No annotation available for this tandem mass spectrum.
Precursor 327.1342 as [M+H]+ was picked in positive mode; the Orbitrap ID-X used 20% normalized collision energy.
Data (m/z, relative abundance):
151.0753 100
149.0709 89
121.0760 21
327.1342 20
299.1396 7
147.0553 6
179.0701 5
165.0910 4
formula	C18H18N2O4
smiles	COc1ccc(CC(=O)N2CC(=O)Nc3ccccc32)cc1OC
name	4-(2-(3,4-dimethoxyphenyl)acetyl)-3,4-dihydroquinoxalin-2(1H)-one
